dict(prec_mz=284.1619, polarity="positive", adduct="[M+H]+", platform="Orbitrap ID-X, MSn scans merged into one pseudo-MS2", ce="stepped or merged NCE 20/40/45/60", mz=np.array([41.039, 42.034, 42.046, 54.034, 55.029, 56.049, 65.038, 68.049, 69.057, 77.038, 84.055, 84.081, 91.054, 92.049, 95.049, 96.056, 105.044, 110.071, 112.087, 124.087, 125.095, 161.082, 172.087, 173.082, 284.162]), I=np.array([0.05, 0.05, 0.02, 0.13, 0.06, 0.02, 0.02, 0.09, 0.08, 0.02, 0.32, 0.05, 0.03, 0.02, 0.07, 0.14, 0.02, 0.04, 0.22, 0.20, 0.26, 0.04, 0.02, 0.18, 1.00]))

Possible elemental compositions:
C14H17N7 (+0.3 ppm), C16H20F3N (-0.6 ppm), C10H22FN3O5 (+1.0 ppm), C11H26FN3S2 (-2.1 ppm), C13H21F4NO (-4.6 ppm); 9 CHNOPSFCl formulas within 5 ppm
Write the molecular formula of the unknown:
C14H17N7
Index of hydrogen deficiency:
10
Candidate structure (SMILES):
c1cccc(-n2ncc(NCc3c(C)nnn3CC)n2)c1
